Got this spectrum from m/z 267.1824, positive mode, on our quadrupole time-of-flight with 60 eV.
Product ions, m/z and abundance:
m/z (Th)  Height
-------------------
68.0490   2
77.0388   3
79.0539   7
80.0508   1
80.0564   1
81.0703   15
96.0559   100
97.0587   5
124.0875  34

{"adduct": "[M+H]+", "precursor_ion": "C13H23N4O2+", "formula": "C13H22N4O2", "groups": "amide, alcohol", "smiles": "CCn1nc(C)c(CNC(=O)C(C)(O)C2CCC2)n1", "name": "2-cyclobutyl-N-[(2-ethyl-5-methyl-2H-1,2,3-triazol-4-yl)methyl]-2-hydroxypropanamide"}
